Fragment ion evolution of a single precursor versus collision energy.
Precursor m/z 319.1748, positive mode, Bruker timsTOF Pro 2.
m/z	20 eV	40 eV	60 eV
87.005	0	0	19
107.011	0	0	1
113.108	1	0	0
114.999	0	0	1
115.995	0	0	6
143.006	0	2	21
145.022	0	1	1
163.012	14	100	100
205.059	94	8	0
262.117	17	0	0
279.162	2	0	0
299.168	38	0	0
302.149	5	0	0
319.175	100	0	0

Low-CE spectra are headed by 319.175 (C14H22F3N4O+); high-CE spectra are headed by 163.012 (C5H2F3N2O+).
How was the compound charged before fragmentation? [M+H]+
Fragment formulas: 299.168 C14H21F2N4O+, 262.117 C11H15F3N3O+, 205.059 C8H8F3N2O+, 163.012 C5H2F3N2O+, 143.006 C5HF2N2O+
Formula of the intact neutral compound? C14H21F3N4O
Translate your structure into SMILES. CC1CN(C(=O)c2cnn(C(C)C)c2C(F)(F)F)CC(C)N1
